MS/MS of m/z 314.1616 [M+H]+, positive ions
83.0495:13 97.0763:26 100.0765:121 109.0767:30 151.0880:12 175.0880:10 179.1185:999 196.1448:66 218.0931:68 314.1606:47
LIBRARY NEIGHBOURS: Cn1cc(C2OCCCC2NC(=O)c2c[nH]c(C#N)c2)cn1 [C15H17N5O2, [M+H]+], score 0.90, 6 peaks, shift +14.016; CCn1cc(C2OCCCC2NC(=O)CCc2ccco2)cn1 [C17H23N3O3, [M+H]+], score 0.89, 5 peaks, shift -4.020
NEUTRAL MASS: 313.1539
CANDIDATE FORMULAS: C16H19N5O2 (+1.4 ppm), C9H24FN7S2 (+7.9 ppm), C9H24N5O5P (+9.0 ppm); 26 CHNOPSFCl formulas within 10 ppm
FORMULA: C16H19N5O2
FRAGMENTS: 218.0931 C11H12N3O2+; 196.1448 C10H18N3O+; 179.1185 C10H15N2O+; 109.0767 C6H9N2+; 100.0765 C5H10NO+
GROUPS: amide, nitrile, pyrazole
SMILES: C(#N)c1c[nH]c(C(=O)NC2CCCOC2c2cnn(CC)c2)c1
INSTRUMENT: Bruker timsTOF Pro 2
COLLISION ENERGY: 20 eV
CCS: 182.9
